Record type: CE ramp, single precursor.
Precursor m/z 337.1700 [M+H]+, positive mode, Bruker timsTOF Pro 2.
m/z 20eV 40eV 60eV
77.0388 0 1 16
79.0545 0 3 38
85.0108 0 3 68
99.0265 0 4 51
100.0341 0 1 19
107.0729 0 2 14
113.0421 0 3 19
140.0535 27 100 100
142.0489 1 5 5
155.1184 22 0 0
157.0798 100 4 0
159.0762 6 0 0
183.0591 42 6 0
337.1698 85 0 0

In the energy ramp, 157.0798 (C7H13N2S+) starts as the base peak and 140.0535 (C7H10NS+) ends as it.
Exercise: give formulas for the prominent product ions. 183.0591 C8H11N2OS+, 157.0798 C7H13N2S+, 155.1184 C8H15N2O+, 140.0535 C7H10NS+, 107.0729 C7H9N+, 79.0545 C6H7+, 77.0388 C6H5+
Determine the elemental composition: C16H24N4O2S
State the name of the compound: 1-[(1-cyclopropyl-5-oxopyrrolidin-3-yl)methyl]-3-{[4-(propan-2-yl)-1,3-thiazol-2-yl]methyl}urea
Output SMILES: CC(C)c1csc(CNC(=O)NCC2CC(=O)N(C3CC3)C2)n1
